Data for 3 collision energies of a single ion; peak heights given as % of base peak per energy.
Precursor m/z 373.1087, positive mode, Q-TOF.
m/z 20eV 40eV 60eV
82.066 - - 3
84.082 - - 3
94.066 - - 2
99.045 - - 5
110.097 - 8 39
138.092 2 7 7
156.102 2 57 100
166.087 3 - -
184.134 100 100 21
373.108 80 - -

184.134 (C10H18NO2+) dominates at low energy and 156.102 (C8H14NO2+) at high energy.
ADDUCT: [M+H]+
FRAGMENTS: 184.134 C10H18NO2+, 156.102 C8H14NO2+, 110.097 C7H12N+
FORMULA: C17H22Cl2N2O3
SMILES: CCOC(=O)C1CCCN(C(C)C(=O)Nc2cc(Cl)ccc2Cl)C1
NAME: ethyl 1-{1-[(2,5-dichlorophenyl)carbamoyl]ethyl}piperidine-3-carboxylate
